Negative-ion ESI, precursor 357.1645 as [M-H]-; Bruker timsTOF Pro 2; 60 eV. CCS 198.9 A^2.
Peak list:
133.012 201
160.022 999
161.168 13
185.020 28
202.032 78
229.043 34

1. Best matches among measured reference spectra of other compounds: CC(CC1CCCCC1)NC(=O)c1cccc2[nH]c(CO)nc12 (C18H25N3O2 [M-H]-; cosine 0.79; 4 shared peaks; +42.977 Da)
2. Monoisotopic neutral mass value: 358.1715
3. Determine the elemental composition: C20H26N2O2S
4. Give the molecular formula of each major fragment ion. 229.043 C12H9N2OS-; 202.032 C11H8NOS-; 160.022 C9H6NS-
5. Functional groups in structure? amide, benzene ring, thiazole
6. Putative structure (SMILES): CCC(CC)C1CC(NC(=O)c2ccc(-c3cscn3)cc2)CCO1
